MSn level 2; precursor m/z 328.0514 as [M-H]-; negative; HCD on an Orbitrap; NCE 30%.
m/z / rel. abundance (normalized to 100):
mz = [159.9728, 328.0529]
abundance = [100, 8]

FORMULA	C15H17Cl2NO3
SMILES	CC1CC(CC(C)C(=O)Nc2cc(Cl)ccc2Cl)C(=O)O1
